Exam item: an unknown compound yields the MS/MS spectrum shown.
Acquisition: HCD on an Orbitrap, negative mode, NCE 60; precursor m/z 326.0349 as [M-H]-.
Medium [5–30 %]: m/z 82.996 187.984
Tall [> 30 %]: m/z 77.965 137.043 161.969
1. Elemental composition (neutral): C14H17NO2S3
2. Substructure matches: sulfonamide, thioether, benzene ring, thiophene
3. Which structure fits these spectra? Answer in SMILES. Cc1ccccc1CSCCNS(=O)(=O)c1cccs1
